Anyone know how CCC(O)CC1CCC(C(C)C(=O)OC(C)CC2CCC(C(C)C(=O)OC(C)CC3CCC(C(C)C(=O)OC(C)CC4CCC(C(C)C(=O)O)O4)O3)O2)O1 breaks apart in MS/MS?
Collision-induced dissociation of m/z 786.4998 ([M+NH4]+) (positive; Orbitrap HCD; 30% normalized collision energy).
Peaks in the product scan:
Dominant [over 30%] at m/z 167.1075 [C10H15O2+] 185.1181 [C10H17O3+].
Intermediate [5 to 30%] at m/z 111.0809 [C7H11O+] 121.1017 [C9H13+] 143.0710 [C7H11O3+] 181.1233 [C11H17O2+] 199.1339 [C11H19O3+] 203.1290 [C10H19O4+] 369.2290 [C20H33O6+].
Minor [up to 5%] at m/z 93.0703 [C7H9+] 125.0966 [C8H13O+] 217.1448 [C11H21O4+].
